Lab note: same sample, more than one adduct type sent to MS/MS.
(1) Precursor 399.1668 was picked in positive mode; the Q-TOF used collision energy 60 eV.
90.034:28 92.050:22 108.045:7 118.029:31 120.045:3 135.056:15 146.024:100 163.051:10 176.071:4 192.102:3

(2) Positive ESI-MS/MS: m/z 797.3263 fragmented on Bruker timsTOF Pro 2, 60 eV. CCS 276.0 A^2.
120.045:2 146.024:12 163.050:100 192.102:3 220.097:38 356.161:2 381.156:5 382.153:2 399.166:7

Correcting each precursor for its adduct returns 398.1595 from 399.1668 as [M+H]+; 398.1595 from 797.3263 as [2M+H]+.
Formula	C20H22N4O5
Fragments	from the [2M+H]+ precursor, 399.166 C20H23N4O5+, 381.156 C20H21N4O4+, 220.097 C12H14NO3+, 163.050 C8H7N2O2+, 146.024 C8H4NO2+
Smiles	COc1cc(OC)cc(N2CCC(NC(=O)c3cccc(NC(N)=O)c3)C2=O)c1
